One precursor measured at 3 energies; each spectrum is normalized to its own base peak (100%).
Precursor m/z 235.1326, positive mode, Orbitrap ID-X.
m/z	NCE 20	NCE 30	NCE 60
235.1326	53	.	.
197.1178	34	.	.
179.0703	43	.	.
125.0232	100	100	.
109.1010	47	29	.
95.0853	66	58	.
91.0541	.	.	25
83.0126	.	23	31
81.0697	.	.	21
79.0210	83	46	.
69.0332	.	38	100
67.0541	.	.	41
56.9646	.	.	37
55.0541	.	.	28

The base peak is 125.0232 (C6H5O3+) when the collision energy is low and 69.0332 (C4H5O+) when it is high.
ADDUCT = [M+H-2H2O]+
FRAGMENTS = 197.1178 C11H17O3+; 179.0703 C10H11O3+; 125.0232 C6H5O3+; 109.1010 C8H13+; 95.0853 C7H11+; 91.0541 C7H7+; 83.0126 C4H3O2+; 81.0697 C6H9+
FORMULA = C14H22O5
CLASS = Pyranones and derivatives
SMILES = c1c(CC(O)C(C)C(O)C(C)C)oc(=O)c(C)c1O
